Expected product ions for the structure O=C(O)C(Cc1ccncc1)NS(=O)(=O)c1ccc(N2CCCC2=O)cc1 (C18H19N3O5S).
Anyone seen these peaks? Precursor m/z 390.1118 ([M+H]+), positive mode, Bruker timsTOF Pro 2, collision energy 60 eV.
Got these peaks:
S (over 30%) | 160.076, 150.056, 104.050, 94.066, 93.058
M (5 to 30%) | 176.072, 132.081, 132.045, 122.061, 121.077, 117.058, 115.055, 106.066, 92.050
W (up to 5%) | 131.074, 130.066, 105.070, 80.051, 78.035, 77.039
CCS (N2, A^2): 182.5
